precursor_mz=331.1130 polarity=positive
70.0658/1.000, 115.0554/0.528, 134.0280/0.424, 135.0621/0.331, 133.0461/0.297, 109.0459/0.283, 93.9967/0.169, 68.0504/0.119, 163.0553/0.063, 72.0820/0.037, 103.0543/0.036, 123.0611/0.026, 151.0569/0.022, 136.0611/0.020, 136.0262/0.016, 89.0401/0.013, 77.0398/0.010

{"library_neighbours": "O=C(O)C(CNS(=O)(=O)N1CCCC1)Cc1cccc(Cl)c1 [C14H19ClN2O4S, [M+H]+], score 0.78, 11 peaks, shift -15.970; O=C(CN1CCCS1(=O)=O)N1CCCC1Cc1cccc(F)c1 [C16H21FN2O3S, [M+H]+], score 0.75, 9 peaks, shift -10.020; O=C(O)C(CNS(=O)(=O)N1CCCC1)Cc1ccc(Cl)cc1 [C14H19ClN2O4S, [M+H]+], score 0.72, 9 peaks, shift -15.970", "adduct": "[M+H]+", "neutral_mass": "330.1050", "formula": "C14H19FN2O4S", "smiles": "O=C(O)C(CNS(=O)(=O)N1CCCC1)Cc1cccc(F)c1", "instrument": "Bruker timsTOF Pro 2", "collision_energy": "60 eV", "ccs": "165.4"}
